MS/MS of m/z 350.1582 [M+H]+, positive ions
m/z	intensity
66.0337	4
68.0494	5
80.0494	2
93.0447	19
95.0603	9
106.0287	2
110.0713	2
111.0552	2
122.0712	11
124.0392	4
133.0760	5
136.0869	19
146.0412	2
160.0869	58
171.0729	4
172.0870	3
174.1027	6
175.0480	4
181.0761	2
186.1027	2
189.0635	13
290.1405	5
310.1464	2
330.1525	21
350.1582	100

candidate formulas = C17H18F3N5 (-1.5 ppm), C22H23NOS (+2.5 ppm), C13H27Cl2F2N3O (+2.9 ppm); 27 CHNOPSFCl formulas within 5 ppm
formula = C17H18F3N5
groups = pyridine; pyrrolidine; pyrimidine; trifluoromethyl
smiles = Cc1ccnc(N2CC3CN(c4ccc(C(F)(F)F)nc4)CC3C2)n1
instrument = Orbitrap ID-X, MSn scans merged into one pseudo-MS2
collision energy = stepped or merged NCE 20/40/45/60
